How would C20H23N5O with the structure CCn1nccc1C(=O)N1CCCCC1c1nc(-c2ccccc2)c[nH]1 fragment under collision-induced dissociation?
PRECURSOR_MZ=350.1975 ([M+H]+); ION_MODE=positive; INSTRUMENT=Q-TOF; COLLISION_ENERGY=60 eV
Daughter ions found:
(91.055 111) | (95.025 999) | (117.058 54) | (118.066 177) | (123.056 306) | (145.076 61) | (157.077 99) | (158.084 95) | (171.093 31) | (182.085 43) | (183.092 216) | (195.092 73) | (197.107 53) | (211.124 60).
